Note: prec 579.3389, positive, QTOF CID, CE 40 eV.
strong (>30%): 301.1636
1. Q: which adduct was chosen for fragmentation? [2M+Na]+
2. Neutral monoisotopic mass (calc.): 278.1743
3. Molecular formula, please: C14H22N4O2
